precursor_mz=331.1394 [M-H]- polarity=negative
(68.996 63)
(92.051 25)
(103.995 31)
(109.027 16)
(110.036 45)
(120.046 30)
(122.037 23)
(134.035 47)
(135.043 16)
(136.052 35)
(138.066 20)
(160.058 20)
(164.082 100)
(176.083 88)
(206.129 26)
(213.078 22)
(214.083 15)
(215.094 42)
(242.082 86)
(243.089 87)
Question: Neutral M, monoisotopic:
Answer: 332.1460
Question: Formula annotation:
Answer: C14H19F3N4O2
Question: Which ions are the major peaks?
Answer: 176.083 C9H10N3O-; 164.082 C8H10N3O-; 68.996 CF3-
Question: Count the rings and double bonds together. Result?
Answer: 6
Question: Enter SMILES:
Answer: CCOc1cncc(N2CCCC(C(=O)NCC(F)(F)F)C2)n1
Question: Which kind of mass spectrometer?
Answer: Bruker timsTOF Pro 2
Question: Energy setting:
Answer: 40 eV
Question: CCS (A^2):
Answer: 178.3
